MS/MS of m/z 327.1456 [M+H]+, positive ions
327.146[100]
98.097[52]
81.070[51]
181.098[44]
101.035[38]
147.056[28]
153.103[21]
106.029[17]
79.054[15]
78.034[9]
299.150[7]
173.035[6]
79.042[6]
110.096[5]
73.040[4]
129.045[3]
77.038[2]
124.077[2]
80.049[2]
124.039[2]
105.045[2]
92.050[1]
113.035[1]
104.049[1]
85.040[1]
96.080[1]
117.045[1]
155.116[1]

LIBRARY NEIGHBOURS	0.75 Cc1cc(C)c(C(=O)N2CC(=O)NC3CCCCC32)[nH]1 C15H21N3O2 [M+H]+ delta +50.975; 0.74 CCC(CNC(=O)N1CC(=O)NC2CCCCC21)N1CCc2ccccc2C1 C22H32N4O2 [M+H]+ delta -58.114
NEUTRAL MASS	326.1379
CANDIDATE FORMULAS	C10H18N10OS (-0.8 ppm), C17H18N4O3 (+1.3 ppm), C15H20F2N4S (+2.0 ppm), C14H25ClF2N2S (-3.6 ppm), C15H15FN8 (-6.3 ppm); 46 CHNOPSFCl formulas within 10 ppm
FORMULA	C17H18N4O3
PRECURSOR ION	C17H19N4O3+
FRAGMENTS	181.098 C9H13N2O2+; 98.097 C6H12N+; 81.070 C6H9+
RDBE	11
GROUPS	amide; lactam; pyridine; piperazine
SMILES	n1oc(-c2cccnc2)cc1C(=O)N1CC(=O)NC2CCCCC21
INSTRUMENT	Bruker timsTOF Pro 2
COLLISION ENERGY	stepped 20/40/60 eV
CCS	192.5
